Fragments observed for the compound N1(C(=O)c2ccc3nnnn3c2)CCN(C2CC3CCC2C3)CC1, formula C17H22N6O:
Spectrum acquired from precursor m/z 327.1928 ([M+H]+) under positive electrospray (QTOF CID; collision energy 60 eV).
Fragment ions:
MID (5-30%): 77.039 [C6H5+] 87.092 [C4H11N2+] 91.029 [C5H3N2+] 91.055 [C7H7+] 93.070 [C7H9+] 124.112 [C8H14N+]. HIGH (>30%): 95.086 [C7H11+] 119.025.
